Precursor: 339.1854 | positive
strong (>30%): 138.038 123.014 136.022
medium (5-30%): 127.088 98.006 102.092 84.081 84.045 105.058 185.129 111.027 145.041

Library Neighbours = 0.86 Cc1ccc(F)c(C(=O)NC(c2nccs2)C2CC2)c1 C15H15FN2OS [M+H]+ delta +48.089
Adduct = [M+H]+
Neutral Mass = 338.1776
Formula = C16H26N4O2S
Fragments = 138.038 C7H8NS+; 136.022 C7H6NS+; 123.014 C6H5NS+
Rdbe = 6
Smiles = CC(CNC(=O)NC(c1nccs1)C1CC1)N1CCOCC1C
Instrument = Bruker timsTOF Pro 2
Collision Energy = 60 eV
Ccs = 179.4
